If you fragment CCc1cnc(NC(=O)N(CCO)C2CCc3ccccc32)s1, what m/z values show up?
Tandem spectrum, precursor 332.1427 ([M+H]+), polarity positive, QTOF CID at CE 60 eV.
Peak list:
high (over 30%): 115.055, 117.071, 129.049
mid (5 to 30%): 87.027, 91.055, 102.038, 114.025, 155.028
